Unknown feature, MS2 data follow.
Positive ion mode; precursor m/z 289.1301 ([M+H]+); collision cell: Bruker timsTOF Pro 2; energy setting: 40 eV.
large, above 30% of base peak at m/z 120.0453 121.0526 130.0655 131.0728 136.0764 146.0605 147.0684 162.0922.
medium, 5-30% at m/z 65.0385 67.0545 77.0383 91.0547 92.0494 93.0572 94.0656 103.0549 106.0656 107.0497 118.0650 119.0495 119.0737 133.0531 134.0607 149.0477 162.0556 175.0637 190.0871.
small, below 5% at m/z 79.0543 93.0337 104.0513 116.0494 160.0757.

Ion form [M+H]+; neutral M computed as 289.1301 - 1.0073 = 288.1228.
Formula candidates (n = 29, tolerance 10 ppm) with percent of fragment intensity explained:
C14H16N4O3 +2.0 ppm, 100%
C8H17N8O2P +5.6 ppm, 100%
C12H13FN8 -6.6 ppm, 86%
Candidate C14H16N4O3 preferred (+2.0 ppm, RDBE 9); candidates such as C8H17N8O2P achieve the same coverage only with more heteroatom kinds.
Observed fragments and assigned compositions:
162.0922 C10H12NO+, loss of C4H5N3O2
147.0684 C7H7N4+, loss of C7H10O3
146.0605 C9H8NO+, loss of C5H9N3O2
136.0764 C8H10NO+, loss of C6H7N3O2
134.0607 C8H8NO+, loss of C6H9N3O2
131.0728 C9H9N+, loss of C5H8N3O3
130.0655 C9H8N+, loss of C5H9N3O3
121.0526 C5H5N4+, loss of C9H12O3
120.0453 C7H6NO+, loss of C7H11N3O2
With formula C14H16N4O3, the structure that explains the spectrum is COc1ccccc1N1CCC(n2cc(CO)nn2)C1=O.
